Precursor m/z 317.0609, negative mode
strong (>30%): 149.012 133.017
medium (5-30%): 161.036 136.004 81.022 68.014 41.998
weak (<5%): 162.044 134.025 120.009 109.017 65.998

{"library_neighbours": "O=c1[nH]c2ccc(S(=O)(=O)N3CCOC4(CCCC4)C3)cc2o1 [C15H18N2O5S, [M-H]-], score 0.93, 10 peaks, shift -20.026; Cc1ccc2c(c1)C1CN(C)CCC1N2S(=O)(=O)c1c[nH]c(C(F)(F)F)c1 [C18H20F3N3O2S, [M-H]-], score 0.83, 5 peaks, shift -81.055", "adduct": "[M-H]-", "formula": "C15H14N2O4S", "fragments": "134.025 C7H4NO2-, 133.017 C7H3NO2-, 41.998 CNO-", "diagnostic_ions": "41.998 = cyanate", "smiles": "CN(Cc1ccccc1)S(=O)(=O)c1ccc2[nH]c(=O)oc2c1", "instrument": "Orbitrap ID-X", "collision_energy": "NCE 60%"}
